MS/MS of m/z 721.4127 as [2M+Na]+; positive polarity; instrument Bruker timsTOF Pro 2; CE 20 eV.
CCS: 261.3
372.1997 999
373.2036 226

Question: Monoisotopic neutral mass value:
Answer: 349.2114
Question: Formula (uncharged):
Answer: C17H27N5O3
